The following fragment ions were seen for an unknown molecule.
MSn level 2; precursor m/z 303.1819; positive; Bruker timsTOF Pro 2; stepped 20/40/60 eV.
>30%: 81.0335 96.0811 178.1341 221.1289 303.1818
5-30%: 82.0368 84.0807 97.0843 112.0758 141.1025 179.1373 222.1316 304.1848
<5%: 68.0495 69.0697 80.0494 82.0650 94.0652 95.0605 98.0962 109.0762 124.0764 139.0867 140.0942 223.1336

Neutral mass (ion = [M+H]+): 303.1819 - 1.0073 = 302.1746 Da.
15 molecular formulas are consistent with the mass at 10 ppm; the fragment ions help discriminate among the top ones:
C16H22N4O2 +1.2 ppm, 87%
C13H23FN4O3 -2.6 ppm, 64%
C14H27N2O3P -4.3 ppm, 54%
C9H19FN10O +6.3 ppm, 64%
Best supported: C16H22N4O2, mass error +1.2 ppm, RDBE 8.
Which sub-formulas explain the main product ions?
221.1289 C12H17N2O2+, loss of C4H6N2
178.1341 C10H16N3+, loss of C6H7NO2
141.1025 C7H13N2O+, loss of C9H10N2O
112.0758 C6H10NO+, loss of C10H13N3O
96.0811 C6H10N+, loss of C10H13N3O2
84.0807 C5H10N+, loss of C11H13N3O2
81.0335 C5H5O+, loss of C11H18N4O
Give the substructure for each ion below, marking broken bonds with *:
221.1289 *CC1CCCN1CC(=O)NCc1ccco1
178.1341 *CN1CCCC1Cn1cc(C)cn1
112.0758 *C(=O)CN1CCCC1*
96.0811 *CC1CCCN1C*
Verdict: N-[(furan-2-yl)methyl]-2-{2-[(4-methyl-1H-pyrazol-1-yl)methyl]pyrrolidin-1-yl}acetamide, formula C16H22N4O2, SMILES Cc1cnn(CC2CCCN2CC(=O)NCc2ccco2)c1.
